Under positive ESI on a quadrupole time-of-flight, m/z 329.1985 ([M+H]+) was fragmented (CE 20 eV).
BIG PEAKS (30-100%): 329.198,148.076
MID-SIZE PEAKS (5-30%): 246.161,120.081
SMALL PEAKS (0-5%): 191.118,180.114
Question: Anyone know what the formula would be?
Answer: C18H24N4O2
Question: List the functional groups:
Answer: amide, tertiary amine, aniline nitrogen, benzene ring, piperazine
Question: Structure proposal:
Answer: Cc1cc(CN2CCN(C(=O)c3cccc(N(C)C)c3)CC2)no1
